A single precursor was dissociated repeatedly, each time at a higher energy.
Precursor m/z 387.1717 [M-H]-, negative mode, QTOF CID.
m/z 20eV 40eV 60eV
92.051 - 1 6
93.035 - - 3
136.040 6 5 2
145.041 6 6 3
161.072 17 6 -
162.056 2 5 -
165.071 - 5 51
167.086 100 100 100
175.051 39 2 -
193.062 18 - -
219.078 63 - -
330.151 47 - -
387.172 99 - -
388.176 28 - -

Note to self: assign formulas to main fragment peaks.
330.151 C22H20NO2-, 219.078 C11H11N2O3-, 193.062 C9H9N2O3-, 175.051 C9H7N2O2-, 167.086 C13H11-, 165.071 C13H9-, 161.072 C9H9N2O-
What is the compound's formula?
C24H24N2O3
Please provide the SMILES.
CC(NC(=O)c1ccccc1OCC(N)=O)C(c1ccccc1)c1ccccc1
